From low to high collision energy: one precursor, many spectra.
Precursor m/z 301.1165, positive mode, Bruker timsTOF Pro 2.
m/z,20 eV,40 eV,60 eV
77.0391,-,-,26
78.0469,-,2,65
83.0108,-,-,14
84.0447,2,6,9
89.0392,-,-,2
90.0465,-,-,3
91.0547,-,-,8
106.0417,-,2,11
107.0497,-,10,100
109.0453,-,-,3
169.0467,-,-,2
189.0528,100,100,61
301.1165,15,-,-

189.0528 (C9H8F3O+) dominates at low energy and 107.0497 (C7H7O+) at high energy.
1. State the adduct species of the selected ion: [M+H]+
2. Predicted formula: C14H15F3N2O2
3. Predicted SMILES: c1nc(C)oc1CNCc1ccc(OCC(F)(F)F)cc1
